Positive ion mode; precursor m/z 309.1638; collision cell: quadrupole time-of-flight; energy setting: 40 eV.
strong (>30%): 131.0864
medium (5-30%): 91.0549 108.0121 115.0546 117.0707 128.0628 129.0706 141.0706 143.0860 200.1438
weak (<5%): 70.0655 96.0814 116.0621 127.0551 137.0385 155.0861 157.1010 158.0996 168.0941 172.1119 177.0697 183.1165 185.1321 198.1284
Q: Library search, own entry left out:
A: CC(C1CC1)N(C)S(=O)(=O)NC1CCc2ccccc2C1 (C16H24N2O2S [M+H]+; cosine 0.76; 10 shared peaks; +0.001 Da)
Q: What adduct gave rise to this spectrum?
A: [M+H]+
Q: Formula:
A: C16H24N2O2S
Q: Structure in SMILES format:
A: CN(C)S(=O)(=O)N1CCCC1C1CCCc2ccccc21
